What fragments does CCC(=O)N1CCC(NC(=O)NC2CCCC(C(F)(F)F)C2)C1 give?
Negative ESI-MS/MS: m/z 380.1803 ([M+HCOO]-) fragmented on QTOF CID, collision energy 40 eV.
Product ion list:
Peak m/z	86.061	111.058	124.056	139.088	141.103	184.108	278.149	334.175
RelativeIntensity	20	14	23	26	100	24	26	55
annotation	C4H8NO-	-	C7H7FN-	C7H11N2O-	C7H13N2O-	C8H14N3O2-	C12H19F3N3O-	C15H23F3N3O2-
Ion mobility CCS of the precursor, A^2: 194.6
